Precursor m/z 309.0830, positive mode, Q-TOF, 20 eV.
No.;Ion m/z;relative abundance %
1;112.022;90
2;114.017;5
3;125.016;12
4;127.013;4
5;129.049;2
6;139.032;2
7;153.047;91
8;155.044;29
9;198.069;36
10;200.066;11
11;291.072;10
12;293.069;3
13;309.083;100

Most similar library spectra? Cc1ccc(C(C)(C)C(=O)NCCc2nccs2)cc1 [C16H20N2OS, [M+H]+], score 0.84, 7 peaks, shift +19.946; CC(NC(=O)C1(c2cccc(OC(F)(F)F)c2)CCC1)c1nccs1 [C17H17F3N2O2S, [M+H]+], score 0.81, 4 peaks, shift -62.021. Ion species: [M+H]+. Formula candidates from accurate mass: C10H20ClF2O4P (+0.5 ppm), C15H17ClN2OS (+2.3 ppm), C8H13F5N4OS (+8.8 ppm); 69 CHNOPSFCl formulas within 10 ppm. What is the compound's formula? C15H17ClN2OS. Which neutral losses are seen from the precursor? H2O (water) to 291.072. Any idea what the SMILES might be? CC(C)(C(=O)NCCc1nccs1)c1ccccc1Cl.
